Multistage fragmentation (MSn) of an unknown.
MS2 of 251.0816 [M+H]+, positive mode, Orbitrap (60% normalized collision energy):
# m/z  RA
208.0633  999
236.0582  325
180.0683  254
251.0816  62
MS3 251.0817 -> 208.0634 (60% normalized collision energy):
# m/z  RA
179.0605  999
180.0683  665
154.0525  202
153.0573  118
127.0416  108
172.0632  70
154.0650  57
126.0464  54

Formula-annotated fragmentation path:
C15H11N2O2+ -(C2H3O)-> C13H8N2O+
1. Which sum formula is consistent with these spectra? C15H10N2O2
2. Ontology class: Indolonaphthyridine alkaloids
3. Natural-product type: Alkaloids > Tryptophan alkaloids
4. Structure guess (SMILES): COc1ccc2c3ccnc4ccc(=O)n(c2c1)c43
5. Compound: 9-Methoxycanthin-6-one
